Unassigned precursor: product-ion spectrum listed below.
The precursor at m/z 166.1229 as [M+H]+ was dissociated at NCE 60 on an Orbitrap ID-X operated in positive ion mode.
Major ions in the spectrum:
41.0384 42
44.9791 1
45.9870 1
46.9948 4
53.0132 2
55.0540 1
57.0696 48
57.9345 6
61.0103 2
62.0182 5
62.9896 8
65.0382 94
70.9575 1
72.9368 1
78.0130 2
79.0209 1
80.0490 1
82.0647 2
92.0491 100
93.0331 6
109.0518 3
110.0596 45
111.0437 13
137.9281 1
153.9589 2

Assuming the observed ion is [M+H]+, M is 166.1229 - 1.0073 = 165.1156 Da.
Lone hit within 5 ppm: C10H15NO; error +1.6 ppm; RDBE 4.
Can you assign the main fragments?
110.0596 C6H8NO+, loss of butene (C4H8)
93.0331 C6H5O+, loss of C4H11N
92.0491 C6H6N+, loss of C4H10O
65.0382 C5H5+, loss of C5H11NO
57.0696 C4H9+, loss of C6H7NO; butyl cation
41.0384 C3H5+, loss of C7H11NO
Annotation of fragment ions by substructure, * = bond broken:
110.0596 *Oc1ccccc1N
93.0331 *Oc1ccccc1*
92.0491 *c1ccccc1N
57.0696 *CC(C)C
The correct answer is 2-(2-methylpropoxy)aniline, C10H15NO, SMILES CC(C)COc1ccccc1N.
Classification: Benzenoids / Phenol ethers
